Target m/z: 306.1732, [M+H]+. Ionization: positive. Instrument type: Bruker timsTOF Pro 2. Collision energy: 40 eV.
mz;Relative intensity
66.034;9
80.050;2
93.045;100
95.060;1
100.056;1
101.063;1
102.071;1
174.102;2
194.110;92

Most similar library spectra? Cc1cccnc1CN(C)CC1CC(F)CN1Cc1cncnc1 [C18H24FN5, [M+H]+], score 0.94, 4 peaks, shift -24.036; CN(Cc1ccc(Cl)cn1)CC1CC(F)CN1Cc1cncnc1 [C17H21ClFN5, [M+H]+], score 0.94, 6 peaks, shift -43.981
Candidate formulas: C12H21F2N5O2 (-1.3 ppm), C15H20FN5O (+2.4 ppm), C12H24FN5OS (-8.6 ppm); 16 CHNOPSFCl formulas within 10 ppm
Provide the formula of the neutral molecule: C15H20FN5O
Interpreted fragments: 194.110 C10H13FN3+, 93.045 C5H5N2+, 66.034 C4H4N+
How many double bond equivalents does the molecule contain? 8
Putative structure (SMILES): CN(Cc1ccon1)CC1CC(F)CN1Cc1cncnc1
